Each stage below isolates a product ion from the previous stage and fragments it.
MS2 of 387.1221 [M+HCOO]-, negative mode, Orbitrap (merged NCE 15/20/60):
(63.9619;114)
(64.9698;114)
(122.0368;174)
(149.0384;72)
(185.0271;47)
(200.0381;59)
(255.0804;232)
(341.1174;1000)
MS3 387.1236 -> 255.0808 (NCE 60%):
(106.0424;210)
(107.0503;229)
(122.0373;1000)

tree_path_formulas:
C16H23N2O7S- -(C5H8O4)-> C11H15N2O3S-
Formula: C15H22N2O5S
Smiles: COc1ccc(C)cc1S(=O)(=O)N1CCN(CCC(=O)O)CC1
Name: 3-[4-(2-methoxy-5-methylphenyl)sulfonylpiperazin-1-yl]propanoic acid
